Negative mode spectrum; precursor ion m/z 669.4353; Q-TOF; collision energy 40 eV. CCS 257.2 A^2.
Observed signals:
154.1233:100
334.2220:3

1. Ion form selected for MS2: [2M-H]-
2. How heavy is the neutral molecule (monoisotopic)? 335.2209
3. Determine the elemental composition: C18H29N3O3
4. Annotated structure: CCn1nc(C)c(CN(C)C(=O)C2(C(=O)O)C(C)(C)C2(C)C)c1C
